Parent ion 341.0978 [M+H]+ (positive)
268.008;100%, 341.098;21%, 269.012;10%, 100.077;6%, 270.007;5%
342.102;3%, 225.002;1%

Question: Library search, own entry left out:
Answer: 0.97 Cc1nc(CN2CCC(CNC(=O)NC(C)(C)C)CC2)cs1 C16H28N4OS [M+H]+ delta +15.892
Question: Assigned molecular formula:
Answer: C14H21BrN4O
Question: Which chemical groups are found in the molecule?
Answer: urea; piperidine; pyrimidine; aryl bromide
Question: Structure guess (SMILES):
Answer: CCN(CC)C(=O)N1CCCC(c2ncc(Br)cn2)C1
Question: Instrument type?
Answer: Bruker timsTOF Pro 2
Question: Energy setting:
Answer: 20 eV
Question: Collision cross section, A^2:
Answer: 168.4
